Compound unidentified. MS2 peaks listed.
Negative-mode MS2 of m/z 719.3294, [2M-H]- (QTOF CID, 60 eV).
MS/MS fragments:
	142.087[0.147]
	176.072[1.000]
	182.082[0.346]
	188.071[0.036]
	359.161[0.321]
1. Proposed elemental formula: C19H24N2O5
2. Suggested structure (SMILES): C1CCC(NC(=O)COc2ccc(N3CCCC3=O)cc2)(C(=O)O)CC1
